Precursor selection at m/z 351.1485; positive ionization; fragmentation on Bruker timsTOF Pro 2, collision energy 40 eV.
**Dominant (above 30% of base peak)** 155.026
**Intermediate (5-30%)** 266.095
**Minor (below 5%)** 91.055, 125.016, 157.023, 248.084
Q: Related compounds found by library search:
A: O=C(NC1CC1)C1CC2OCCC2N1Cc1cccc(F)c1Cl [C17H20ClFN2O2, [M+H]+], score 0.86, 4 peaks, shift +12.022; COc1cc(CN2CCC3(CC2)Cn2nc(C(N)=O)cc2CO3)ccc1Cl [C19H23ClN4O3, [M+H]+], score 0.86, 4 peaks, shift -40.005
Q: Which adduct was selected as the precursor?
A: [M+H]+
Q: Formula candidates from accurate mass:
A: C24H18N2O (-2.0 ppm), C18H23ClN2O3 (+4.3 ppm), C14H21F3N4OS (+6.9 ppm), C16H22F4N2S (-7.9 ppm); 71 CHNOPSFCl formulas within 10 ppm
Q: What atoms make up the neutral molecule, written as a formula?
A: C18H23ClN2O3
Q: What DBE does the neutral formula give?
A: 8
Q: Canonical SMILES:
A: COc1ccc(Cl)c(CN2C(C(=O)NC3CC3)CC3OCCC32)c1
